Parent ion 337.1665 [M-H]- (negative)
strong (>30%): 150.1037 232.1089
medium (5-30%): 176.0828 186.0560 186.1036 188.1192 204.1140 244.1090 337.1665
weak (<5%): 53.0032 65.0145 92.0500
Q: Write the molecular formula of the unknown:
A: C19H22N4O2
Q: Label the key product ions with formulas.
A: 232.1089 C12H14N3O2-; 204.1140 C11H14N3O-; 150.1037 C8H12N3-
Q: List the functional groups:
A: amide, lactam, benzene ring, pyrazole
Q: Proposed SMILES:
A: O=C(Nc1cc(C2CCCC2)[nH]n1)C1CC(=O)N(c2ccccc2)C1
Q: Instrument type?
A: Orbitrap ID-X, MSn scans merged into one pseudo-MS2
Q: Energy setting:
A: NCE 20/30/40/60 merged
